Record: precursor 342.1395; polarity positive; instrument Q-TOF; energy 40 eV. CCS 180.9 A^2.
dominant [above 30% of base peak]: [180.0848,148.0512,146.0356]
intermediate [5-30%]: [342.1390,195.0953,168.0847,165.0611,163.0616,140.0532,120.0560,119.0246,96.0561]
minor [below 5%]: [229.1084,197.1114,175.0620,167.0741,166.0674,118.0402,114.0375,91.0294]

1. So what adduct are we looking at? [M+H]+
2. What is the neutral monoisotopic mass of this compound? 341.1310
3. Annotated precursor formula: C17H20N5OS+
4. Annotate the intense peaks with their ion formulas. 195.0953 C10H15N2S+, 180.0848 C10H14NS+, 168.0847 C9H14NS+, 163.0616 C7H7N4O+, 148.0512 C7H6N3O+, 146.0356 C7H4N3O+, 140.0532 C7H10NS+, 120.0560 C6H6N3+
5. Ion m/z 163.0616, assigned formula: C7H7N4O+
6. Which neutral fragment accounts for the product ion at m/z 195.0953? C7H5N3O
7. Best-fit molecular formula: C17H19N5OS
8. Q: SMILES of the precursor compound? CCc1csc(C2CCCN(C(=O)c3ccc4nncn4c3)C2)n1
9. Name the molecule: 3-(4-ethyl-1,3-thiazol-2-yl)-1-{[1,2,4]triazolo[4,3-a]pyridine-6-carbonyl}piperidine
